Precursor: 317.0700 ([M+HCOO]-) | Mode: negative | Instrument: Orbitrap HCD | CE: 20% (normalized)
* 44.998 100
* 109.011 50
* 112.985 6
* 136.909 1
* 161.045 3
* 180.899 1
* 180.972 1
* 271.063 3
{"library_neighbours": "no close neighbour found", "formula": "C12H16O5S", "class": "Thioethers", "groups": "alcohol; thioether; benzene ring", "smiles": "OCC1OC(Sc2ccccc2)C(O)C(O)C1O", "name": "Phenyl beta-D-thiogalactopyranoside"}
